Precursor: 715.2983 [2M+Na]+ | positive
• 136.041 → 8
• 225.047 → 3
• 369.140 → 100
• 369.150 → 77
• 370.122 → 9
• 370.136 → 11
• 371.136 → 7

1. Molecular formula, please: C19H18N6O
2. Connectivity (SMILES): c1nc(-n2nc(C)cc2C)ccc1-c1noc(Cc2ccc(C)nc2)n1
3. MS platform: Bruker timsTOF Pro 2
4. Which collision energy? 40 eV
5. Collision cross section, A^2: 260.3
